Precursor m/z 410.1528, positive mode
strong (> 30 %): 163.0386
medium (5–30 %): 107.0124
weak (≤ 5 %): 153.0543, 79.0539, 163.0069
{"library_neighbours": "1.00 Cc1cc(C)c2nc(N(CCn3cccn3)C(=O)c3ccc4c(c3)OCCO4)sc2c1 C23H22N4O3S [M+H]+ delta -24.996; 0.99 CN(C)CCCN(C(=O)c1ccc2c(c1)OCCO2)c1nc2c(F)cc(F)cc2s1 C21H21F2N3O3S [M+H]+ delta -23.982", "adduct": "[M+H]+", "candidate_formulas": "C22H23N3O3S (-1.2 ppm), C16H28ClF4NO2S (-2.5 ppm), C13H23N5O10 (+2.5 ppm); 71 CHNOPSFCl formulas within 5 ppm", "formula": "C22H23N3O3S", "smiles": "Cc1cc(C)c2sc(N3CCN(C(=O)c4ccc5c(c4)OCCO5)CC3)nc2c1", "instrument": "Orbitrap ID-X", "collision_energy": "NCE 60%"}
